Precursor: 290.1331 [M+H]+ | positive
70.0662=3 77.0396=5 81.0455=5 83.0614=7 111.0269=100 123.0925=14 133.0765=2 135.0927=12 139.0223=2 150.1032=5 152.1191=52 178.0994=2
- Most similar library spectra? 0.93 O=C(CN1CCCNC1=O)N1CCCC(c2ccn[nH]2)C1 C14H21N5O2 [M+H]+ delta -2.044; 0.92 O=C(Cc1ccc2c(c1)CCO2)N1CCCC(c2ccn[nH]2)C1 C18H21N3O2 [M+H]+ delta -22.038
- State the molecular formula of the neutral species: C15H19N3OS
- State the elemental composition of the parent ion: C15H20N3OS+
- In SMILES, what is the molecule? C(=O)(C(C)c1cccs1)N1CCCC(c2ccn[nH]2)C1
- Which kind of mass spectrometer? Bruker timsTOF Pro 2
- Collision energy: 40 eV
- Collision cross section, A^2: 161.2
